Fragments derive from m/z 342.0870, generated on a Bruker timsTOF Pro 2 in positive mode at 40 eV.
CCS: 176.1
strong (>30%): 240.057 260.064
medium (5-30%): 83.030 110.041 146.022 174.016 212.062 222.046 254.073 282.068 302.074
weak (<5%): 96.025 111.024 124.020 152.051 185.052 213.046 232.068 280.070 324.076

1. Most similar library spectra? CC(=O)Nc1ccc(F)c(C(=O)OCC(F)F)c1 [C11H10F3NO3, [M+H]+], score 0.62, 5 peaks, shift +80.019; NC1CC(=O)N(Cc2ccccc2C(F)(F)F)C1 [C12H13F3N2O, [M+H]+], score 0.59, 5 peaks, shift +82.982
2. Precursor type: [M+H]+
3. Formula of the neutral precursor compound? C15H11F4N3O2
4. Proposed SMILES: CC(=O)Nc1ccc(F)c(NC(=O)c2cccnc2C(F)(F)F)c1
